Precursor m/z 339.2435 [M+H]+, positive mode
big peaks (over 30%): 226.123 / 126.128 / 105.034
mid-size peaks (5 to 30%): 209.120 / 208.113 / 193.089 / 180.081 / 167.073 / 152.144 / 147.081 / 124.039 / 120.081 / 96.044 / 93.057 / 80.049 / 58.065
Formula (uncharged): C22H30N2O. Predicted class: Benzenoids > Benzene and substituted derivatives > Phenylbutylamines. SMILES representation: CC1CCCC(C)N1CCCC(O)(c1ccccc1)c1ccccn1. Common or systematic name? Pirmenol. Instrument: Orbitrap ID-X. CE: NCE 60.
